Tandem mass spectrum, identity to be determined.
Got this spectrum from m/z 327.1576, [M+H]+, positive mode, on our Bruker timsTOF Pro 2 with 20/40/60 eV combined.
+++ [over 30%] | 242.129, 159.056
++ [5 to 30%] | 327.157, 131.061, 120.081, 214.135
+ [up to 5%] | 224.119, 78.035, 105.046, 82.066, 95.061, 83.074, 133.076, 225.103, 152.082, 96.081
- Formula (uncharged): C16H18N6O2
- Annotated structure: O=c1nc(C2CCCCN2Cc2cc(=O)n3ccccc3n2)[nH][nH]1
- Compound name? 5-[1-({4-oxo-4H-pyrido[1,2-a]pyrimidin-2-yl}methyl)piperidin-2-yl]-2,3-dihydro-1H-1,2,4-triazol-3-one
